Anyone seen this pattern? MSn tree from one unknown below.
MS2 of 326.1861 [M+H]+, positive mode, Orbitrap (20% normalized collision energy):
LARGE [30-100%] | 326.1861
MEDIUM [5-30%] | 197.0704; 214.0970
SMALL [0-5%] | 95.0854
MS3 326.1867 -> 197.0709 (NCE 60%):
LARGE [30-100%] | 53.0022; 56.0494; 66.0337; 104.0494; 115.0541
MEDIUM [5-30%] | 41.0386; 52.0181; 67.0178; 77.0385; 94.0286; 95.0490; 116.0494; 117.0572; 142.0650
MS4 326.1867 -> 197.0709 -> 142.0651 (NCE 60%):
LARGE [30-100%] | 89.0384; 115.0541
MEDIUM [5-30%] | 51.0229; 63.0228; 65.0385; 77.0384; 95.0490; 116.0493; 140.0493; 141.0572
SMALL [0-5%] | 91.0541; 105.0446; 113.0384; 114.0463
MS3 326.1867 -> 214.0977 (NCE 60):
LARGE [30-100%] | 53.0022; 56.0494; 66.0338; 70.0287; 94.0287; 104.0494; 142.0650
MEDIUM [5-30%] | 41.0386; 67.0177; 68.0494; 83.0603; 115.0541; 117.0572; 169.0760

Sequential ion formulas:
C19H24N3O2+ -(C7H15NO)-> C12H9N2O+ -(C2HNO)-> C10H8N+
C19H24N3O2+ -(C7H12O)-> C12H12N3O+
FORMULA	C19H23N3O2
SMILES	OCC1CCC(NC(=O)c2cnc(-c3ccccc3)nc2C)CC1
